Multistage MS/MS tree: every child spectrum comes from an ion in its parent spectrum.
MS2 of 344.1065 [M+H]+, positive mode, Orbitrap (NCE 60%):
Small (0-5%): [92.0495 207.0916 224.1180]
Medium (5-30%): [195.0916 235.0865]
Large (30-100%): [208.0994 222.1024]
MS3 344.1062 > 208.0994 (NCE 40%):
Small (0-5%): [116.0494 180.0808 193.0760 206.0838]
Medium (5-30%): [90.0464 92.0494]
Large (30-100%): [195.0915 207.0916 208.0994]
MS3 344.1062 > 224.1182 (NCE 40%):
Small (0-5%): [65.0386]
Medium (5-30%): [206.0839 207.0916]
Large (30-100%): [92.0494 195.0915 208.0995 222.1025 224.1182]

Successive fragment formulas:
C17H18N3O3S+ -(C3H4O3S)-> C14H14N3+
Question: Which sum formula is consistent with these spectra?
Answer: C17H17N3O3S
Question: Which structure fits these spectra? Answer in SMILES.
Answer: CS(=O)(=O)CC(=O)NCc1ccc(-n2cnc3ccccc32)cc1
